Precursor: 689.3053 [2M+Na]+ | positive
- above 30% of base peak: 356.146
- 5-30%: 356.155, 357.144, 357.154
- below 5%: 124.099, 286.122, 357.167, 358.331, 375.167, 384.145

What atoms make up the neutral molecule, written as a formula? C18H23NO5. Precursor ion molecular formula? C36H46N2NaO10+. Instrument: Bruker timsTOF Pro 2. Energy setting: 20 eV. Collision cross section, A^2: 269.0.
